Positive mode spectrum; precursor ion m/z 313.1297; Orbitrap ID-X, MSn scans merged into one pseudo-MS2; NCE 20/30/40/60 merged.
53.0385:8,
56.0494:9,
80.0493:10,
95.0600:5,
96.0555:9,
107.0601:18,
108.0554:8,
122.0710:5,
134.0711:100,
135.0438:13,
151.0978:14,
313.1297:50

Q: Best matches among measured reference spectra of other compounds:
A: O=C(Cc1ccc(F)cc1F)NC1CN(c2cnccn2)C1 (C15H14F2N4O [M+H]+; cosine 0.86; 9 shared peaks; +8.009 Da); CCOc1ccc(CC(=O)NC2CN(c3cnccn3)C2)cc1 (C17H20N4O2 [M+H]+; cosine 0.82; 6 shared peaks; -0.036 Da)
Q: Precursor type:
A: [M+H]+
Q: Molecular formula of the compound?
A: C16H16N4O3
Q: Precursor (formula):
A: C16H17N4O3+
Q: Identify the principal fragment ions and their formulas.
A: 151.0978 C7H11N4+; 135.0438 C8H7O2+; 134.0711 C7H8N3+; 108.0554 C5H6N3+; 107.0601 C6H7N2+; 96.0555 C4H6N3+; 80.0493 C5H6N+; 56.0494 C3H6N+
Q: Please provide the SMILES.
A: O=C(Cc1ccc2c(c1)OCO2)N1CC(Nc2ccncn2)C1
Q: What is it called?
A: 2-(2H-1,3-benzodioxol-5-yl)-1-{3-[(pyrimidin-4-yl)amino]azetidin-1-yl}ethan-1-one
